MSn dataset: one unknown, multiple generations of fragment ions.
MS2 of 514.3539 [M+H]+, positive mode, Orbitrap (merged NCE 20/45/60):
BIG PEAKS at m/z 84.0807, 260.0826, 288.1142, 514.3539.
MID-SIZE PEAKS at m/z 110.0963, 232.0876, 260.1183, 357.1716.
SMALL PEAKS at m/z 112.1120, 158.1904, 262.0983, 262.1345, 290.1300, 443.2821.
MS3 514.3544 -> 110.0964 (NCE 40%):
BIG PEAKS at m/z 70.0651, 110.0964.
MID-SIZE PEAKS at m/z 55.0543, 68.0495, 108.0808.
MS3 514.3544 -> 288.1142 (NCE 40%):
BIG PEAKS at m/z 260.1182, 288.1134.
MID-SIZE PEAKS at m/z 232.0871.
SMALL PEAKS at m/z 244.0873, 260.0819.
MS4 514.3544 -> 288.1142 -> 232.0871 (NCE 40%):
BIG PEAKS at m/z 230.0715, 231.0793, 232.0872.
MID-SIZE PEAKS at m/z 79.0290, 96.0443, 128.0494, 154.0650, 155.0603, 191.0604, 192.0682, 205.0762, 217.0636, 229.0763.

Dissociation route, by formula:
C32H44N5O+ -(C25H32N4O)-> C7H12N+
C32H44N5O+ -(C14H30N2)-> C18H14N3O+ -(C3H4O)-> C15H10N3+
Formula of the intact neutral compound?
C32H43N5O
2D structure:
CC(C)CCN(CCC(C)C)C(=O)c1ccc2nc(-c3ccc(C#N)cc3)c(CCCN3CCCC3)n2c1
